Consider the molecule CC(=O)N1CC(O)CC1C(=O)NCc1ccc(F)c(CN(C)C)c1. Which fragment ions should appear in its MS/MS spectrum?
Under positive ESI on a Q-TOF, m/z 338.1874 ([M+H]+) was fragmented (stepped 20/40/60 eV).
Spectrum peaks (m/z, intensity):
MAJOR [over 30%]: 86.0605 [C4H8NO+],123.0609 [C8H8F+],338.1878 [C17H25FN3O3+] | MODERATE [5 to 30%]: 68.0499 [C4H6N+],103.0546 [C8H7+],128.0711 [C6H10NO2+],138.0718 [C8H9FN+],206.0980 [C12H13FNO+]
CCS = 173.5
